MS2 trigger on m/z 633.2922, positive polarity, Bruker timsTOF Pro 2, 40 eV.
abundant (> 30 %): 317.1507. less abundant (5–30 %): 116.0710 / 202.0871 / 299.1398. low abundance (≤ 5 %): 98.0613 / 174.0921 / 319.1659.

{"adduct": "[2M+H]+", "neutral_mass": "316.1423", "formula": "C17H20N2O4", "groups": "carboxylic acid, amide, lactam, benzene ring, pyrrolidine", "name": "1-{2-[4-(2-oxopyrrolidin-1-yl)phenyl]acetyl}pyrrolidine-3-carboxylic acid", "smiles": "O=C(O)C1CCN(C(=O)Cc2ccc(N3CCCC3=O)cc2)C1"}
